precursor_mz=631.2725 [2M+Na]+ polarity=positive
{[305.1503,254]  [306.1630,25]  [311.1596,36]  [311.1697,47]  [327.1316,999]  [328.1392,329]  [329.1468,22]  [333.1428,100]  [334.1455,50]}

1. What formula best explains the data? C16H20N2O4
2. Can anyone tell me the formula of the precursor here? C32H40N4NaO8+
3. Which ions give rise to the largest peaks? 327.1316 C16H20N2NaO4+
4. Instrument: Bruker timsTOF Pro 2
5. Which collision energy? 20 eV
6. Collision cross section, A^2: 232.2
